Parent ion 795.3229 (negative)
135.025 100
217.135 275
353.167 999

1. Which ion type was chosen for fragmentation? [2M-H]-
2. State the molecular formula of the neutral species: C22H23FN2O4
3. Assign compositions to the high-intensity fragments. 353.167 C21H22FN2O2-; 217.135 C13H17N2O-; 135.025 C8H4FO-
4. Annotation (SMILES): O=C(NC(C(=O)O)c1ccccc1)C1CCCN(C(=O)Cc2ccc(F)cc2)C1
5. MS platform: Bruker timsTOF Pro 2
6. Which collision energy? 40 eV
7. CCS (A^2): 273.6
